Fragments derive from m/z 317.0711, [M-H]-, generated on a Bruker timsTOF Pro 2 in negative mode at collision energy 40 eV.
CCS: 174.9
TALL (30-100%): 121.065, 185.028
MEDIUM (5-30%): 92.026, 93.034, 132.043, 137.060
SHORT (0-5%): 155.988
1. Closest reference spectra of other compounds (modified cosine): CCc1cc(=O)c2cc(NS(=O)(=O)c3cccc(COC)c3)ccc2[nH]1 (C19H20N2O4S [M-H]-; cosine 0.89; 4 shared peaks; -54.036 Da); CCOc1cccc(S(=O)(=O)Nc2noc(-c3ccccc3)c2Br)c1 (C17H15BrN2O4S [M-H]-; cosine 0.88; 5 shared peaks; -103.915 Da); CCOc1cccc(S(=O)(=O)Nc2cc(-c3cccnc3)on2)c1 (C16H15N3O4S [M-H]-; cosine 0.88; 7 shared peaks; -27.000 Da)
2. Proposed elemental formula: C14H14N4O3S
3. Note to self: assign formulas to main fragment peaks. 185.028 C8H9O3S-, 121.065 C8H9O-, 93.034 C6H5O-
4. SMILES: CCOc1cccc(S(=O)(=O)Nc2ccc3[nH]nnc3c2)c1
